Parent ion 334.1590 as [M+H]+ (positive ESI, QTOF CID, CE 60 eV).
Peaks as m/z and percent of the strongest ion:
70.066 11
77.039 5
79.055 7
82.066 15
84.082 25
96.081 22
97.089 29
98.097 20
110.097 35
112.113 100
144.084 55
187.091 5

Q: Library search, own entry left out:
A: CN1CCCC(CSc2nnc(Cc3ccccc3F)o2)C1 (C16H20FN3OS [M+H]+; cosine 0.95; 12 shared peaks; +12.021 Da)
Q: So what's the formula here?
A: C17H23N3O2S
Q: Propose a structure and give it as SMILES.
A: c1ccc(OC)c(Cc2nnc(SCC3CCCN(C)C3)o2)c1
